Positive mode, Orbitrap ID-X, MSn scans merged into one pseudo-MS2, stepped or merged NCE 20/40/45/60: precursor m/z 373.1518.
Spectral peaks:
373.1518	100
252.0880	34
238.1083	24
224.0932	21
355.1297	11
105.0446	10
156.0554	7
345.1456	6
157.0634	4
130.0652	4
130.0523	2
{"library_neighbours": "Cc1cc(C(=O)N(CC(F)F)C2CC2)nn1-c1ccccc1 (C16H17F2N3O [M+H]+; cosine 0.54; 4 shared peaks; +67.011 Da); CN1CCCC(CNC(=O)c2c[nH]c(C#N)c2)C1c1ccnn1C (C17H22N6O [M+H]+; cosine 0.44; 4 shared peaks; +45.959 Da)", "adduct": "[M+Na]+", "candidate_formulas": "C11H20F2N8O3 (-0.2 ppm), C13H26N4O5S (+0.5 ppm), C21H22N2O3 (-1.3 ppm), C21H25ClF2 (+3.7 ppm); 29 CHNOPSFCl formulas within 5 ppm", "formula": "C21H22N2O3", "fragments": "238.1083 C13H15N2NaO+; 130.0652 C9H8N+", "rdbe": "12", "groups": "amide; benzene ring", "smiles": "c1(OCC(=O)Nc2ccc3c(c2)N(C(=O)C2CC2)CCC3)ccccc1"}
